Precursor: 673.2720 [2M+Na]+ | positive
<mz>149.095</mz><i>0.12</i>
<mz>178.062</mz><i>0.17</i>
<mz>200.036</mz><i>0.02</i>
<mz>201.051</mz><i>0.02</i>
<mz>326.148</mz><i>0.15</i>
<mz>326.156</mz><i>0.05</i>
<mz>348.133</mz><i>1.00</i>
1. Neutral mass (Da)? 325.1426
2. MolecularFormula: C18H19N3O3
3. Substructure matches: ester; methoxy; benzene ring; pyridine; imidazole
4. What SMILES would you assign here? COc1ccccc1CC(C)OC(=O)c1cnc2c(c1)ncn2C
5. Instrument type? Bruker timsTOF Pro 2
6. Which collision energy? 20/40/60 eV combined
7. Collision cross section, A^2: 246.2
